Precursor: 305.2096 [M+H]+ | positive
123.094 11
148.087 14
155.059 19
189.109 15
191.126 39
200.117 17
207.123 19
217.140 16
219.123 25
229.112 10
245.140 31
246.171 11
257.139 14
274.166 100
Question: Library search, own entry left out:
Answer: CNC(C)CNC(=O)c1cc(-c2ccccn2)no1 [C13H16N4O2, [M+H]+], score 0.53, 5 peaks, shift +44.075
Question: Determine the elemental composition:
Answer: C15H24N6O
Question: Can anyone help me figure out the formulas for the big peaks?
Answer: 274.166 C14H20N5O+, 207.123 C10H15N4O+, 148.087 C8H10N3+
Question: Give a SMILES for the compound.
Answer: CCN(CC)CCn1cc(NC(=O)Cn2cc(C)cn2)cn1
Question: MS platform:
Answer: Bruker timsTOF Pro 2
Question: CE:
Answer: 40 eV
Question: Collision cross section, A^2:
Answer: 169.2
